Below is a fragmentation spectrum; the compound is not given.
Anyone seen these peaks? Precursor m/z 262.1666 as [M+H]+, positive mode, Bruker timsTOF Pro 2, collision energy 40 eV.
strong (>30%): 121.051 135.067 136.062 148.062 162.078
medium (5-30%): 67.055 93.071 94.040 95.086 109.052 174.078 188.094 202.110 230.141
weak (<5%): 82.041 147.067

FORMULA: C13H19N5O
SMILES: COCC1CCCN(c2nccn3cnnc23)CC1
NAME: 4-(methoxymethyl)-1-{[1,2,4]triazolo[4,3-a]pyrazin-8-yl}azepane
